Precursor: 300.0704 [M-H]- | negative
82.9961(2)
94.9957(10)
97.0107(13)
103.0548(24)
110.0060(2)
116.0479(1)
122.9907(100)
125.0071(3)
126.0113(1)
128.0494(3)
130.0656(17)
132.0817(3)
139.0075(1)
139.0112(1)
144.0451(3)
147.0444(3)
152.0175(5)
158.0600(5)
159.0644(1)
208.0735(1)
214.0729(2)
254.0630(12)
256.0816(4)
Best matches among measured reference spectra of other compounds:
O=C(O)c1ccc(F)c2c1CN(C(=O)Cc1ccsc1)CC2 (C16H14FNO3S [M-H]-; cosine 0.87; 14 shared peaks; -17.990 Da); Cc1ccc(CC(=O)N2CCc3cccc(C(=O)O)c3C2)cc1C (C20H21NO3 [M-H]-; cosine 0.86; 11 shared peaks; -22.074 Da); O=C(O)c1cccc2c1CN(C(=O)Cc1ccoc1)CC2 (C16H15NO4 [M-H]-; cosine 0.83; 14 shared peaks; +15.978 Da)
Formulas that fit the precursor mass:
C7H17FN5O3PS (+1.0 ppm), C16H15NO3S (+1.4 ppm), C10H16N5O2PS (+4.8 ppm), C10H15ClF3N3O2 (-9.3 ppm); 46 CHNOPSFCl formulas within 10 ppm
Which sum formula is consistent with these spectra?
C16H15NO3S
Assigned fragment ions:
254.0630 C15H12NOS-, 158.0600 C10H8NO-, 152.0175 C7H6NOS-, 130.0656 C9H8N-, 122.9907 C6H3OS-, 103.0548 C8H7-, 97.0107 C5H5S-, 94.9957 C5H3S-
Structure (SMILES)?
O=C(O)c1cccc2c1CN(C(=O)Cc1ccsc1)CC2
MS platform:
Bruker timsTOF Pro 2
Energy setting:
40 eV
Collision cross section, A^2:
179.7
